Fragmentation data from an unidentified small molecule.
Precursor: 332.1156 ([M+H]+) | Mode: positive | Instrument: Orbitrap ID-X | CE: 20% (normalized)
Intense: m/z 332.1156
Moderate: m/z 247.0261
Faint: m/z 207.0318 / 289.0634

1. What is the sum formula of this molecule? C17H18ClN3O2
2. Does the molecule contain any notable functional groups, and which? amide; benzene ring; pyrimidine; aryl chloride
3. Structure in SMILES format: O=C(Cn1cnc(-c2ccc(Cl)cc2)cc1=O)NC1CCCC1
